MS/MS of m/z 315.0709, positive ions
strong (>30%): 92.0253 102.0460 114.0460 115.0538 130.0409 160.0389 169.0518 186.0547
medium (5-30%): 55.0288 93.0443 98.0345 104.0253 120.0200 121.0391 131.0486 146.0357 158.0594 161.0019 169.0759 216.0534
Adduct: [M+H]+
Neutral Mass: 314.0651
Formula: C14H10N4O5
Name: dantrolene
Smiles: O=C1CN(N=Cc2ccc(-c3ccc([N+](=O)[O-])cc3)o2)C(=O)N1
Instrument: Orbitrap ID-X
Collision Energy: 60% (normalized)
